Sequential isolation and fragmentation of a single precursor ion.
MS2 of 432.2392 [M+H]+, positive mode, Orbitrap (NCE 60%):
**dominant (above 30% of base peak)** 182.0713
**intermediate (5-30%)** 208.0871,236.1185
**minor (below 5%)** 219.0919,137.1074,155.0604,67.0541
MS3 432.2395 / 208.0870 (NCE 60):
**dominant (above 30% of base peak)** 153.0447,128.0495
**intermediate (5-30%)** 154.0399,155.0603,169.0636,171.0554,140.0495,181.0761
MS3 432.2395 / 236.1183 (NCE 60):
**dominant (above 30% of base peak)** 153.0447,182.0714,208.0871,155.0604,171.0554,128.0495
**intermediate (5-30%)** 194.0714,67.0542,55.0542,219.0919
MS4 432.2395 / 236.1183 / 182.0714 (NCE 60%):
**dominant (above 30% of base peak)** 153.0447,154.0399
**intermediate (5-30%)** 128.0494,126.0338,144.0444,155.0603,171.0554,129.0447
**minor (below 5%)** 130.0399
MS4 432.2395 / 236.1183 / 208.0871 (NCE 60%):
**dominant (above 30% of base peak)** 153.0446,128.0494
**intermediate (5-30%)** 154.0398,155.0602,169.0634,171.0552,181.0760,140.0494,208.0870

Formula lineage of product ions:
C25H30N5O2+, minus C12H20N2O2 gives C13H10N3+
C25H30N5O2+, minus C10H16N2O2 gives C15H14N3+, minus C4H6 gives C11H8N3+
C25H30N5O2+, minus C10H16N2O2 gives C15H14N3+, minus C2H4 gives C13H10N3+
What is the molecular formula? C25H29N5O2. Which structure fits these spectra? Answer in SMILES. C1CN(CC#CCOC2CCN(c3nc4ccccc4cc3C#N)CC2)CCN1C(C)=O.
